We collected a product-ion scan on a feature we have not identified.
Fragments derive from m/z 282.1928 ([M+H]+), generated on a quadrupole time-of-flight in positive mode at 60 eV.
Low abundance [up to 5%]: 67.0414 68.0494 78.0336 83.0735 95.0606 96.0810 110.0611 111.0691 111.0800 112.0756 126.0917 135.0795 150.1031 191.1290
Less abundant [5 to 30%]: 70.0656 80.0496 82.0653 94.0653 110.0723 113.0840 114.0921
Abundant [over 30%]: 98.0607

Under [M+H]+, neutral M equals 282.1928 - 1.0073 = 281.1855 Da.
How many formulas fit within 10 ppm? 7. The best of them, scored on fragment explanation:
C13H23N5O2 +1.2 ppm, 100%
C10H24FN5O3 -2.8 ppm, 22%
C8H24ClN9 +4.3 ppm, 8%
C11H28N3O3P -4.6 ppm, 23%
C11H22F3N5 +9.9 ppm, 79%
m/z 114.0921 fits C6H12NO+ from C13H23N5O2 but has no sub-formula in C11H22F3N5.
C13H23N5O2 (+1.2 ppm, RDBE 5) gives the best fit to the product ions.
Key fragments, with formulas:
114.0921 C6H12NO+, loss of C7H12N4O
110.0723 C5H8N3+, loss of C8H16N2O2
98.0607 C5H8NO+, loss of C8H16N4O
94.0653 C6H8N+, loss of C7H16N4O2
82.0653 C5H8N+, loss of C8H16N4O2
80.0496 C5H6N+, loss of C8H18N4O2
70.0656 C4H8N+, loss of C9H16N4O2; pyrrolinium (proline/pyrrolidine immonium)
The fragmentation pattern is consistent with C1CN(Cc2n[nH]c(CC)n2)C(COC)(C(=O)NC)C1, formula C13H23N5O2.
